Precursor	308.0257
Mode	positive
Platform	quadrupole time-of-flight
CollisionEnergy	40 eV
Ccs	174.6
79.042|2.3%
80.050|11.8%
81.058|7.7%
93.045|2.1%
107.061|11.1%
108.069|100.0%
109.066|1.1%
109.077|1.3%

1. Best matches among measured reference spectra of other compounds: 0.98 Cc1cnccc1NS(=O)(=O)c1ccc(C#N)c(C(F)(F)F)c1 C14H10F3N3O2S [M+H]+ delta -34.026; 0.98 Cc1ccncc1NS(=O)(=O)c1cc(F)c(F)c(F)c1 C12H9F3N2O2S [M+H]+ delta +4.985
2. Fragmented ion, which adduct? [M+H]+
3. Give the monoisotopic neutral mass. 307.0182
4. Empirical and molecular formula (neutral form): C13H10ClN3O2S
5. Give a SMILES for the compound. Cc1cnccc1NS(=O)(=O)c1ccc(C#N)c(Cl)c1
